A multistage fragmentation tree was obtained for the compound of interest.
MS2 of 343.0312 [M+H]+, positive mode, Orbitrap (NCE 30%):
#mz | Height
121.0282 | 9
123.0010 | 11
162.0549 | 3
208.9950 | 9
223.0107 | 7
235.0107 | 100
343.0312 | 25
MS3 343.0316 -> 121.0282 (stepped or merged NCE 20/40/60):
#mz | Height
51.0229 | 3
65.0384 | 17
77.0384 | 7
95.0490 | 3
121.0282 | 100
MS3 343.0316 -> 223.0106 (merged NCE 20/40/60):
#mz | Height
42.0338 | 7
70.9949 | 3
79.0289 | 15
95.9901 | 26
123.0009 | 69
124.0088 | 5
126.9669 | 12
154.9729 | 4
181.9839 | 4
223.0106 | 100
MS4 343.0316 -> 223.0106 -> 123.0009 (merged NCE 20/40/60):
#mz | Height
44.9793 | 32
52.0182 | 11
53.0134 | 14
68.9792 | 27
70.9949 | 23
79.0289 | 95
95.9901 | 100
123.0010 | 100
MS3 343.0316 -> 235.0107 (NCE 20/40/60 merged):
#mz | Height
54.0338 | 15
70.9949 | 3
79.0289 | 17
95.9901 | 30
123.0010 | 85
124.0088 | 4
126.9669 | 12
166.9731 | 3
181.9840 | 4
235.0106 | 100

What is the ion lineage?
C15H11N4O2S2+ -(C8H6N4S2)-> C7H5O2+
C15H11N4O2S2+ -(C7H4O2)-> C8H7N4S2+
C15H11N4O2S2+ -(C6H4O2)-> C9H7N4S2+
FORMULA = C15H10N4O2S2
SMILES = c1csc(-c2nn3c(C4COc5ccccc5O4)nnc3s2)c1
